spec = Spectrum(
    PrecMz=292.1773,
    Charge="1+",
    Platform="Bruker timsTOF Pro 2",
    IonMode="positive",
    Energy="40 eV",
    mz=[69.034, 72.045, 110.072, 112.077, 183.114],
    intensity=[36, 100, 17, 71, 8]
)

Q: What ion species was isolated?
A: [M+H]+
Q: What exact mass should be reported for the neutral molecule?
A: 291.1695
Q: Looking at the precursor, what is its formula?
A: C14H22N5O2+
Q: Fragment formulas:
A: 112.077 C6H10NO+; 72.045 C3H6NO+; 69.034 C4H5O+
Q: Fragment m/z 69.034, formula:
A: C4H5O+
Q: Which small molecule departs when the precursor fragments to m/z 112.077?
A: C8H12N4O
Q: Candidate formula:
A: C14H21N5O2
Q: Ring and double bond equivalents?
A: 7
Q: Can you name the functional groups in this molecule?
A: amide; lactam
Q: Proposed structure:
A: C1C(=O)NC(C(=O)NCCn2cnnc2C2CC2)CC1C
